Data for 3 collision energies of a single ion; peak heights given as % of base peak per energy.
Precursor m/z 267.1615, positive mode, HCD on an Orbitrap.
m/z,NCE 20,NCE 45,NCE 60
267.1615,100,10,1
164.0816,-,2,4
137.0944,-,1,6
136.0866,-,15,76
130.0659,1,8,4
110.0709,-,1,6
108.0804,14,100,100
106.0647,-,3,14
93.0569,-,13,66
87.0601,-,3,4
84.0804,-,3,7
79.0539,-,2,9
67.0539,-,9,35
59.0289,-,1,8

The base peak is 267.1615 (C13H20FN4O+) when the collision energy is low and 108.0804 (C7H10N+) when it is high.
{"adduct": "[M+H]+", "fragments": "136.0866 C7H10N3+; 108.0804 C7H10N+; 106.0647 C7H8N+; 67.0539 C5H7+", "formula": "C13H19FN4O", "smiles": "Cn1nnc2c1CC(C(=O)N1CCCC1CF)CC2"}
